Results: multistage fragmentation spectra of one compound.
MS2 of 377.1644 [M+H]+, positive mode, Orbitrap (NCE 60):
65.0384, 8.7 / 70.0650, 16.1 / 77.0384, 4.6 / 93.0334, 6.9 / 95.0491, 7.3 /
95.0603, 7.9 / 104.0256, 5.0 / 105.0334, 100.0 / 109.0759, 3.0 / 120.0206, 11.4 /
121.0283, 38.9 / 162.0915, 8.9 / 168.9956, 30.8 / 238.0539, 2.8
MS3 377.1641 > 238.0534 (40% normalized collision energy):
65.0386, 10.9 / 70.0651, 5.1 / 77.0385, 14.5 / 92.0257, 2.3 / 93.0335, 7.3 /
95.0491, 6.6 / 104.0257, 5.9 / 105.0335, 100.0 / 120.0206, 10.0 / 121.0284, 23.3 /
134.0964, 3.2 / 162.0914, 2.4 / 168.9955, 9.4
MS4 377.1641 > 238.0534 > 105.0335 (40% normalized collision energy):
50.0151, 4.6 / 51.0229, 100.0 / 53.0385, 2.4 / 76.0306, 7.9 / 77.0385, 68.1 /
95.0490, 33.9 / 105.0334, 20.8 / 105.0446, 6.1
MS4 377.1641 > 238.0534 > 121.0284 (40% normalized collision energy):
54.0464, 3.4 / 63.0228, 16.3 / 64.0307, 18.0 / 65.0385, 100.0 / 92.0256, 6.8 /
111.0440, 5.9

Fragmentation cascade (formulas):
C18H25N4O3S+ -(C7H13N3)-> C11H12NO3S+ -(C4H7NO2S)-> C7H5O+
FORMULA	C18H24N4O3S
SMILES	Cn1cc(CCCNC(=O)c2cccc(S(=O)(=O)N3CCCC3)c2)cn1
